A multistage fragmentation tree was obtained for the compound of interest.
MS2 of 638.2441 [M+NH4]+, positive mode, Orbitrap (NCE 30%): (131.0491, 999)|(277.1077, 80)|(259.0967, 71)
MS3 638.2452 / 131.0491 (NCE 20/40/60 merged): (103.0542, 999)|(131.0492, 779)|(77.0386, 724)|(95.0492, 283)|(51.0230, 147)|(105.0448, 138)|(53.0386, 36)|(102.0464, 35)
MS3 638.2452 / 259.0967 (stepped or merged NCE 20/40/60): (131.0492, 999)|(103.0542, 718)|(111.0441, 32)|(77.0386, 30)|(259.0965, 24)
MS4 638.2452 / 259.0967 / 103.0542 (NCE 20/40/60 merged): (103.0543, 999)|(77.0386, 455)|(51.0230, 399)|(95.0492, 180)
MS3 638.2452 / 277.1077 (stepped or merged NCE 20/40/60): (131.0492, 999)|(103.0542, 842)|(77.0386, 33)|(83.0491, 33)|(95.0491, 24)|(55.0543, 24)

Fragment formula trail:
C30H40NO14+, minus C21H33NO13 gives C9H7O+
C30H40NO14+, minus C15H25NO10 gives C15H15O4+, minus C7H8O4 gives C8H7+
C30H40NO14+, minus C15H23NO9 gives C15H17O5+
Formula: C30H36O14
Smiles: CC1=CC(=O)C2(OC3OC(C)C(O)C(O)C3OC(=O)C=Cc3ccccc3)C=COC(OC3OC(CO)C(O)C(O)C3O)C12
